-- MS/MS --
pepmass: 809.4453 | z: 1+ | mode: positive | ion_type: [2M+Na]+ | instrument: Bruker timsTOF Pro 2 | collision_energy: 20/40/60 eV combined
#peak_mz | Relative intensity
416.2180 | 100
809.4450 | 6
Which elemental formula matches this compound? C21H27N7O
Hydrogen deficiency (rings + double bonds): 12
